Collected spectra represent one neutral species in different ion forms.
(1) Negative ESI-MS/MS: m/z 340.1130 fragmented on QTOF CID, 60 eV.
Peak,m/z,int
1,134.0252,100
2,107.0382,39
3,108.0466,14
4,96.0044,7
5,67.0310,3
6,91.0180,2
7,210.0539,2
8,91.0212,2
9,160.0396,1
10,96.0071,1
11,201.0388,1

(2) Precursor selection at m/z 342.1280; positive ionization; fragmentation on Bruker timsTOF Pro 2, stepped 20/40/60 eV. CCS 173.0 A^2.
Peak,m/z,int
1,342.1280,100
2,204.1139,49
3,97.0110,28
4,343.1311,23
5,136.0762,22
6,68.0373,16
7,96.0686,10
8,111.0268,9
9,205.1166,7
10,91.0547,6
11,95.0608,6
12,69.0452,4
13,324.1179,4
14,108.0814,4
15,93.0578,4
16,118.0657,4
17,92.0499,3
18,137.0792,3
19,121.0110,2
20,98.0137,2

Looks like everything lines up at 341.1203 from 340.1130 as [M-H]-, 341.1207 from 342.1280 as [M+H]+ neutral.
{"formula": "C18H19N3O2S", "fragments": "from the [M-H]- precursor, 134.0252 C7H4NO2-; 108.0466 C6H6NO-; 107.0382 C6H5NO-; 96.0044 C5H4S-", "smiles": "O=C(CCc1ccsc1)Nc1cccc(OCCn2ccnc2)c1"}
